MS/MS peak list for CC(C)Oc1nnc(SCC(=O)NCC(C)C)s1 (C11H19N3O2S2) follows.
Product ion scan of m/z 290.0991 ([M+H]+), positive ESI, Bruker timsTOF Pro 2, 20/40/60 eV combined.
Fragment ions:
above 30% of base peak: 174.964 [C4H3N2O2S2+] 248.053 [C8H14N3O2S2+]. 5-30%: 71.025 74.097 [C4H12N+] 76.952 146.064 [C6H12NOS+] 146.969 [C3H3N2OS2+] 176.960. below 5%: 72.081 [C4H10N+] 87.002 [C2H3N2S+] 90.001 [C2H4NOS+] 102.997 [C2H3N2OS+] 173.980 [C4H4N3OS2+] 217.010 [C7H9N2O2S2+] 250.049 290.100 [C11H20N3O2S2+].
CCS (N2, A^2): 170.3
